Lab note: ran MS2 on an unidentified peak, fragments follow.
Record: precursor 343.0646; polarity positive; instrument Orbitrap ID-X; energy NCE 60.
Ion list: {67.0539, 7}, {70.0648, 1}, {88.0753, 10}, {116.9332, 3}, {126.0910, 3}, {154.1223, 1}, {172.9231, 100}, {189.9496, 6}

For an [M+H]+ ion, the uncharged species has mass 343.0646 - 1.0073 = 342.0573 Da.
The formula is C14H19BrN2O3 (-1.7 ppm, RDBE 6).
Reading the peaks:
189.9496 C5H5BrNO2+, loss of C9H15NO
172.9231 C5H2BrO2+, loss of C9H18N2O
88.0753 C4H10NO+, loss of C10H10BrNO2
67.0539 C5H7+, loss of C9H13BrN2O3
Conclusion: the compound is O=C(NCC1(N2CCOCC2)CCC1)c1ccc(Br)o1, formula C14H19BrN2O3.
